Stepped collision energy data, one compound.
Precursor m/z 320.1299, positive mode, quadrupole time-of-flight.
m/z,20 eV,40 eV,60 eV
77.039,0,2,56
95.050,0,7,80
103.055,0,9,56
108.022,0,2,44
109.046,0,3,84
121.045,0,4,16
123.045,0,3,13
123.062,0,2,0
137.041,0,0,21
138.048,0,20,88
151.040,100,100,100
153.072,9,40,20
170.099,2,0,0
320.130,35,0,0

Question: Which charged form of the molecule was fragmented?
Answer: [M+H]+
Question: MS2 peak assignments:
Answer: 153.072 C9H10FO+; 138.048 C8H7FO+; 137.041 C8H6FO+; 121.045 C8H6F+; 109.046 C7H6F+; 77.039 C6H5+
Question: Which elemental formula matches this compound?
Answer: C17H18FNO4
Question: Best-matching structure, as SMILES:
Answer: N(CCc1ccc(OC)c(F)c1)C(=O)c1ccc(OC)cc1O
